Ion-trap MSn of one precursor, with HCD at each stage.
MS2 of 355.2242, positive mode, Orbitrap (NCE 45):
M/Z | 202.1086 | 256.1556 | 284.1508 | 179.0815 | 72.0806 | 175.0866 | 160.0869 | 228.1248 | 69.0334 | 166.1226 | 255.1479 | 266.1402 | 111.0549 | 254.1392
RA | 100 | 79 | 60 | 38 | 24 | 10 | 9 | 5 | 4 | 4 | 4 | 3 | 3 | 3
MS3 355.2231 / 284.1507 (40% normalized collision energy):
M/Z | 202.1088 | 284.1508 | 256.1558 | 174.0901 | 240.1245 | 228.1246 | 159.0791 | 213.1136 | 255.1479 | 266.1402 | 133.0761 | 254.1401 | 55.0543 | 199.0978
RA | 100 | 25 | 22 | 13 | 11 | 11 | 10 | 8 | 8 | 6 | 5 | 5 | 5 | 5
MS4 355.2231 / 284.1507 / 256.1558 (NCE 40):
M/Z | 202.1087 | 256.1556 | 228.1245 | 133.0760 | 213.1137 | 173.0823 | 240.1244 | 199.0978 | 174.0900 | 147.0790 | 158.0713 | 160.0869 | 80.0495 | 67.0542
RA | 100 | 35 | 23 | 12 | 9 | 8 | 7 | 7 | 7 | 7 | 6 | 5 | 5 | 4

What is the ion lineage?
C19H27N6O+, minus C4H9N gives C15H18N5O+, minus CO gives C14H18N5+
ADDUCT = [M+H]+
FORMULA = C19H26N6O
SMILES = Cc1cc(C)n(-c2cncc(N3CCC(C(=O)N4CCCC4)CC3)n2)n1
